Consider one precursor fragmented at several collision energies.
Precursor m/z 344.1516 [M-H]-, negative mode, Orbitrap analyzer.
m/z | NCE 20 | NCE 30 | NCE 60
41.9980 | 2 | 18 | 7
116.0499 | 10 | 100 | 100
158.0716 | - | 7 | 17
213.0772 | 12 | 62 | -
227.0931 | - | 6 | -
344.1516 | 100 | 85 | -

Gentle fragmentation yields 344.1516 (C20H18N5O-) as the main ion, while stronger fragmentation makes 116.0499 (C8H6N-) the main ion.
1. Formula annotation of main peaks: 213.0772 C11H9N4O-; 158.0716 C9H8N3-; 116.0499 C8H6N-; 41.9980 CNO-
2. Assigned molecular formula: C20H19N5O
3. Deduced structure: Cn1nccc1-c1ccc(CNC(=O)Cn2ccc3ccccc32)cn1
